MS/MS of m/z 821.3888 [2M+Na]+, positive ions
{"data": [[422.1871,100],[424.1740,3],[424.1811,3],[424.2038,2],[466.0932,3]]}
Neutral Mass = 399.1980
Formula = C22H29N3O2S
Precursor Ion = C44H58N6NaO4S2+
Instrument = Bruker timsTOF Pro 2
Collision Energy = 40 eV
Ccs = 274.1
